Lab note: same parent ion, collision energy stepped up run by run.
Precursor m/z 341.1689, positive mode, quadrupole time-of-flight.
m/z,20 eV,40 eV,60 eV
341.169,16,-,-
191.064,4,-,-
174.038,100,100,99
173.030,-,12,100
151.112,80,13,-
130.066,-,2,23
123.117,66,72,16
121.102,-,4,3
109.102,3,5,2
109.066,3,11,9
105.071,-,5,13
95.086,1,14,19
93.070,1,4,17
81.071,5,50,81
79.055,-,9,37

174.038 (C10H8NS+) is most intense at low collision energy but is overtaken by 173.030 (C10H7NS+) at high collision energy.
adduct: [M+H]+
formula: C20H24N2OS
smiles: N(C(=O)C1C(C=C(C)C)C1(C)C)C(c1ccccc1)c1nccs1
